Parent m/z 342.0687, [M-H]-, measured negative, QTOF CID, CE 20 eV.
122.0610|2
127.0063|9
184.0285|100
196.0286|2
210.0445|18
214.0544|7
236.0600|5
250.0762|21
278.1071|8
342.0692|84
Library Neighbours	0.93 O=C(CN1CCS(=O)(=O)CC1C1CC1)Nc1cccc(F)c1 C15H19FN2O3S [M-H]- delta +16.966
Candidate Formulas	C9H15F2N5O5S (-0.6 ppm), C14H18ClN3O3S (+0.7 ppm), C14H12F3N3O4 (-5.9 ppm); 95 CHNOPSFCl formulas within 10 ppm
Formula	C14H18ClN3O3S
Fragments	278.1071 C14H17ClN3O-, 250.0762 C12H13ClN3O-, 236.0600 C11H11ClN3O-, 214.0544 C9H12NO3S-, 210.0445 C9H9ClN3O-, 184.0285 C7H7ClN3O-, 127.0063 C5H4ClN2-
Smiles	C1C(C2CC2)N(CC(=O)Nc2ccc(Cl)cn2)CCS1(=O)=O
Name	N-(5-chloropyridin-2-yl)-2-(3-cyclopropyl-1,1-dioxo-1lambda6-thiomorpholin-4-yl)acetamide
